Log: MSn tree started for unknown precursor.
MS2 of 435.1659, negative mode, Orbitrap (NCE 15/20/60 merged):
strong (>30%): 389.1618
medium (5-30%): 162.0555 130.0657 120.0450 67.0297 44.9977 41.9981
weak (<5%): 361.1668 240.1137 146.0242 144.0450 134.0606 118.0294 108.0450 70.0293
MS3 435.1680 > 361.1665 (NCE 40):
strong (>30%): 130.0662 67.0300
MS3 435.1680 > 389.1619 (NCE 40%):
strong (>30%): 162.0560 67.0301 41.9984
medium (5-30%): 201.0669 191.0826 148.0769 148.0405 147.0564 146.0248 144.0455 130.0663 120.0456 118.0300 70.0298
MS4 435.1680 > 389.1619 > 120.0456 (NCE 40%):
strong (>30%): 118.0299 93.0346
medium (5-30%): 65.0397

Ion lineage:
C23H23N4O5- -(C2H2O3)-> C21H21N4O2-
C23H23N4O5- -(CH2O2)-> C22H21N4O3- -(C15H15N3O2)-> C7H6NO-
{"adduct": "[M+HCOO]-", "formula": "C22H22N4O3", "smiles": "CC1Oc2ccccc2N(CC(=O)NCc2ccccc2Cn2ccnc2)C1=O"}
